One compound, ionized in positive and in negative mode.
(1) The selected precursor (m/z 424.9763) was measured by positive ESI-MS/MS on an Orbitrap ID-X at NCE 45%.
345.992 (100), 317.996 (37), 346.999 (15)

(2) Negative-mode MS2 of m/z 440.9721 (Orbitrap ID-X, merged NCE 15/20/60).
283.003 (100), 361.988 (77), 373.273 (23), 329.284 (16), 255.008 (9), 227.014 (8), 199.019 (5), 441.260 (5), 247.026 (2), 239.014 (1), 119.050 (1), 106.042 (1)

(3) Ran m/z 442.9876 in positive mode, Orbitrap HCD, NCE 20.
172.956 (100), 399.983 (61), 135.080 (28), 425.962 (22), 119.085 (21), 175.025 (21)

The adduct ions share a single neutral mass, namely 441.9796 from 424.9763 as [M+H-H2O]+, 441.9794 from 440.9721 as [M-H]-, 441.9803 from 442.9876 as [M+H]+.
Elemental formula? C17H12Cl2N2O6S. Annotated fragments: from the [M-H]- precursor, 283.003 C10H7N2O6S-; 255.008 C9H7N2O5S-. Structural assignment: CS(=O)(=O)Oc1ccc2c(NC(N)=O)c(C(=O)c3ccc(Cl)cc3Cl)oc2c1. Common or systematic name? Lirimilast.
